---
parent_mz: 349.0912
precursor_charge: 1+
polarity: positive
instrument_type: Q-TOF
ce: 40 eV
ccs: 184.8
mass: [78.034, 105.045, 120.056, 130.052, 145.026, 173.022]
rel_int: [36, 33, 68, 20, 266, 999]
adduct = [M+H]+
formula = C16H11F3N4O2
rdbe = 12
groups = amide; benzene ring; pyridine; trifluoromethyl
smiles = O=C(NCc1nc(-c2ccccn2)no1)c1ccc(C(F)(F)F)cc1
name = N-{[3-(pyridin-2-yl)-1,2,4-oxadiazol-5-yl]methyl}-4-(trifluoromethyl)benzamide
